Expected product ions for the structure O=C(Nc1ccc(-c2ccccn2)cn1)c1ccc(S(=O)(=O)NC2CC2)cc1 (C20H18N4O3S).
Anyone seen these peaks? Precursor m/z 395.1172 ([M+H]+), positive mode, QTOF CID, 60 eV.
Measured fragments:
76.0318,0.10
104.0262,0.55
115.0549,0.08
117.0580,0.09
128.0503,0.12
155.0609,1.00
246.1034,0.16
257.0955,0.11
